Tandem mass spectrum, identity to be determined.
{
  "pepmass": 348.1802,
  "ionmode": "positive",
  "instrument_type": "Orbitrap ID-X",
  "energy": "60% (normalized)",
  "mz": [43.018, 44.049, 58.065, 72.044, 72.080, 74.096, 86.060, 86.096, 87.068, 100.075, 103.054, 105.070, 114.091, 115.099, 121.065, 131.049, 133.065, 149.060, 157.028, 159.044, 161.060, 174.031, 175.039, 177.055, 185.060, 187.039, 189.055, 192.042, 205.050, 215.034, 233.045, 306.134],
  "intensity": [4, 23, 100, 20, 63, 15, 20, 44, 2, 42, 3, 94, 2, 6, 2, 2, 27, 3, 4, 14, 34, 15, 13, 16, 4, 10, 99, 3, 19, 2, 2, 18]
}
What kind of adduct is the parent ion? [M+H]+
Molecular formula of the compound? C19H25NO5
Give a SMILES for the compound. O(CC(=O)N(CC)CC)c1ccc2oc(C)c(C(=O)OC(C)C)c2c1
